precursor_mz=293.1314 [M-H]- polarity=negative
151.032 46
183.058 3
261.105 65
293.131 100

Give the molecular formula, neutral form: C15H19FN2O3
Losses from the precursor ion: CH4O (methanol) to 261.105
Moieties: amide; methoxy; carbamate; benzene ring; aryl fluoride
Suggested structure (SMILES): COC(=O)Nc1cc(NC(=O)C2CCCCC2)ccc1F
Which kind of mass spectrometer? Bruker timsTOF Pro 2
CE: 20/40/60 eV combined
CCS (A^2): 175.0
